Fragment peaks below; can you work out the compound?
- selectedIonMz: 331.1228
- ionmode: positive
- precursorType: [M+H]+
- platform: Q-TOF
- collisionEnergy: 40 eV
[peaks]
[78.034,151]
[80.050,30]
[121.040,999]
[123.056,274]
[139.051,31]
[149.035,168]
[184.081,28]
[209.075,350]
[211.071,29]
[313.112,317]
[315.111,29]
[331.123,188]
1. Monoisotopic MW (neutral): 330.1150
2. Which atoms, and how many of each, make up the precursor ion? C16H19N4O2S+
3. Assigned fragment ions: 313.112 C16H17N4OS+, 209.075 C10H13N2OS+, 149.035 C7H5N2O2+, 123.056 C6H7N2O+, 121.040 C6H5N2O+
4. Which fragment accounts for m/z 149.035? C7H5N2O2+
5. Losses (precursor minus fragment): H2O (water) to 313.112
6. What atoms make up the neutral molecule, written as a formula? C16H18N4O2S
7. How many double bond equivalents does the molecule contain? 10
8. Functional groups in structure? amide; pyridine; thiazole
9. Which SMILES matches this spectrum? C1CCCc2sc(NC(=O)c3ccc(C(N)=O)cn3)nc2CC1
